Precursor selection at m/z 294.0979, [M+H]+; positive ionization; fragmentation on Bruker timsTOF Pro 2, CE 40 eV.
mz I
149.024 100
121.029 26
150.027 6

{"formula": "C14H15NO6", "precursor_ion": "C14H16NO6+", "smiles": "O=C(c1ccc2c(c1)OCO2)N1CCC(O)(C(=O)O)CC1", "name": "1-(1,3-dioxaindane-5-carbonyl)-4-hydroxypiperidine-4-carboxylic acid"}
